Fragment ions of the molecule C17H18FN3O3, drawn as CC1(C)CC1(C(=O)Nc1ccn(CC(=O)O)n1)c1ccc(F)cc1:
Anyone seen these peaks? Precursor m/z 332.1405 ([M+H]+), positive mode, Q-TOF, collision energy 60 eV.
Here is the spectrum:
intense (over 30%)	109.0453, 135.0612
moderate (5 to 30%)	96.0559, 103.0545, 115.0546, 121.0449, 122.0386, 123.0609, 128.0630, 133.0452, 134.0487, 146.0510, 147.0602, 148.0662, 163.0922, 202.0778
